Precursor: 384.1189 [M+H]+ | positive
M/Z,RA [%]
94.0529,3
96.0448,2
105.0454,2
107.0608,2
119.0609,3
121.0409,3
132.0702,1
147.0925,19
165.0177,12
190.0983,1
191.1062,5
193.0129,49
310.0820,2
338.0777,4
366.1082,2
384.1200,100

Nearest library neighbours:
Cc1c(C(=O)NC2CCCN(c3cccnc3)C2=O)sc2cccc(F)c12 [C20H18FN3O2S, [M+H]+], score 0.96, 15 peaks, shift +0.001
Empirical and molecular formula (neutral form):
C20H18FN3O2S
Report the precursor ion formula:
C20H19FN3O2S+
SMILES:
Cc1c(C(=O)NC2CCCN(c3cccnc3)C2=O)sc2ccc(F)cc12
Which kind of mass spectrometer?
Bruker timsTOF Pro 2
Energy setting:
stepped 20/40/60 eV
CCS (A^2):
196.4
